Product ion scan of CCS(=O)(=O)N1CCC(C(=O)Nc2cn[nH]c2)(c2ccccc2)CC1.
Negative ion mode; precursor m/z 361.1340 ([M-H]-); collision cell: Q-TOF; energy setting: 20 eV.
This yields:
- dominant (above 30% of base peak): 108.020 361.134
- intermediate (5-30%): 252.105
- minor (below 5%): 93.002 253.102 269.133 269.144 270.136
CCS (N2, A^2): 196.9
